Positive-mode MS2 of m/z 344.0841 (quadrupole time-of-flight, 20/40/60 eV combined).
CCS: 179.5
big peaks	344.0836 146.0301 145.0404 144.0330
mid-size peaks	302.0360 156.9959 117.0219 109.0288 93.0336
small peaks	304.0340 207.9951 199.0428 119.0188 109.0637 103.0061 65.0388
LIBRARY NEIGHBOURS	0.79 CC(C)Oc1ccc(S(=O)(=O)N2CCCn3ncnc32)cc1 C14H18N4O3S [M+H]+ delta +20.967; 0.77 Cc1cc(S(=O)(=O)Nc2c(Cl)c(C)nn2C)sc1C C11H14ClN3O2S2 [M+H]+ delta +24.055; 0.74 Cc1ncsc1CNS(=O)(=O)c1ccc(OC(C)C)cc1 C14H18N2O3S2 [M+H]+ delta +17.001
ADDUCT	[M+H]+
FORMULA	C14H18ClN3O3S
PRECURSOR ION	C14H19ClN3O3S+
FRAGMENTS	302.0360 C11H13ClN3O3S+; 156.9959 C6H5O3S+; 144.0330 C5H7ClN3+; 117.0219 C4H6ClN2+; 93.0336 C6H5O+
SMILES	c1(C)nn(C)c(NS(=O)(=O)c2ccc(OC(C)C)cc2)c1Cl
NAME	N-(4-chloro-1,3-dimethyl-1H-pyrazol-5-yl)-4-(propan-2-yloxy)benzene-1-sulfonamide
